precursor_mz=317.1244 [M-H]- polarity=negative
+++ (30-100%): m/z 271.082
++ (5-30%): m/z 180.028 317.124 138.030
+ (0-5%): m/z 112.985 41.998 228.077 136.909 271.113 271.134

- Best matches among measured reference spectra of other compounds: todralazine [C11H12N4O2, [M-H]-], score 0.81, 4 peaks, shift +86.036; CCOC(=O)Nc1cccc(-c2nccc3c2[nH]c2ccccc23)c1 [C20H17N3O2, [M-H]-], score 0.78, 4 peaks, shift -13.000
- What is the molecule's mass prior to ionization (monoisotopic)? 318.1328
- Candidate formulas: C10H18F4N4O3 (+0.5 ppm), C14H21F2N2O2P (+2.5 ppm), C15H18N4O4 (-3.5 ppm); 22 CHNOPSFCl formulas within 5 ppm
- Top-ranked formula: C15H18N4O4
- Major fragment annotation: 271.082 C13H11N4O3-; 180.028 C6H4N4O3-; 138.030 C5H4N3O2-
- Observed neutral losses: C2H6O (ethanol) to 271.082
- Any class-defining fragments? 41.998 = cyanate
- Structural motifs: carbamate, benzene ring, pyrimidine
- Translate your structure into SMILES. CCOC(=O)N(C)c1c(N)n(Cc2ccccc2)c(=O)[nH]c1=O
- Which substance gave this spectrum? ethyl 6-amino-1-benzyl-2,4-dioxo-1,2,3,4-tetrahydro-5-pyrimidinyl(methyl)carbamate
- Instrument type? Orbitrap ID-X
- CE: 30% (normalized)
